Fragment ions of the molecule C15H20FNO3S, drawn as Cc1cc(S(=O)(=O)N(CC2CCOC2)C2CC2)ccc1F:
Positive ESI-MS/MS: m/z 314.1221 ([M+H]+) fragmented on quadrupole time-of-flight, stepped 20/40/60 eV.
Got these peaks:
mz[83.031] = 100
mz[109.044] = 83 <C7H6F+>
mz[154.123] = 79
mz[173.008] = 56 <C7H6FO2S+>
mz[244.078] = 69
